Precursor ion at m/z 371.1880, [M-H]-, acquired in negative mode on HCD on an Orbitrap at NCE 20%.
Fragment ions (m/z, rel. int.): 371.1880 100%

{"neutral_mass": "372.1950", "candidate_formulas": "C23H24N4O (+0.7 ppm), C10H29ClN10OS (+4.8 ppm), C15H28F4N4S (-4.8 ppm); 36 CHNOPSFCl formulas within 5 ppm", "formula": "C23H24N4O"}
